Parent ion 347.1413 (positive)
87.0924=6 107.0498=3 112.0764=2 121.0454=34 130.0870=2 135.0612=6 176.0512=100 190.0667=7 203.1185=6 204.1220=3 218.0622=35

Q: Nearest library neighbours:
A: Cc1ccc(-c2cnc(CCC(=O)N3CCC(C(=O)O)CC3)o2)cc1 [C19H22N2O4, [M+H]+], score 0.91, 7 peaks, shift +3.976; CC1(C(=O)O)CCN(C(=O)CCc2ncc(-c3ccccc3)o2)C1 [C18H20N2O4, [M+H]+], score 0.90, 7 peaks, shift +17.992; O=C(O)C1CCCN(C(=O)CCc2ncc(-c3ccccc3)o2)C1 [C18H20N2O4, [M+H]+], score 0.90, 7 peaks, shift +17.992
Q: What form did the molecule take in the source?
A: [M+H]+
Q: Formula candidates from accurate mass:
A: C19H15FN6 (-0.6 ppm), C18H19FN2O4 (+3.3 ppm), C13H25F3N2OS2 (-5.8 ppm); 79 CHNOPSFCl formulas within 10 ppm
Q: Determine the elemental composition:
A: C18H19FN2O4
Q: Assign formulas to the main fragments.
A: 218.0622 C12H9FNO2+, 190.0667 C11H9FNO+, 176.0512 C10H7FNO+
Q: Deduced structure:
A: O=C(O)C1CCN(C(=O)CCc2ncc(-c3ccc(F)cc3)o2)CC1
Q: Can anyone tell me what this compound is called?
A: 1-{3-[5-(4-fluorophenyl)-1,3-oxazol-2-yl]propanoyl}piperidine-4-carboxylic acid
Q: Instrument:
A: Bruker timsTOF Pro 2
Q: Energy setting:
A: 40 eV
Q: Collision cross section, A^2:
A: 185.2
